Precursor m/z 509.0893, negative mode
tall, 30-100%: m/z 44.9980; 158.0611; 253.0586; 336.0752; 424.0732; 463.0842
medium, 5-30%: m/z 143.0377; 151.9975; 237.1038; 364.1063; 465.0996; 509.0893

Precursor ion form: [M+HCOO]-. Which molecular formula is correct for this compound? C21H16F4N4O2S. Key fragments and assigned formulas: 465.0996 C21H17F4N4O2S-; 463.0842 C21H15F4N4O2S-; 158.0611 C10H8NO-; 151.9975 C7H3FNS-. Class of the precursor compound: Imidazolidines. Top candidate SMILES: CNC(=O)c1ccc(N2C(=S)N(c3ccc(C#N)c(C(F)(F)F)c3)C(=O)C2(C)C)cc1F. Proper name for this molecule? Enzalutamide. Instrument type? Orbitrap ID-X, MSn scans merged into one pseudo-MS2. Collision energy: NCE 15/20/40/60 merged.
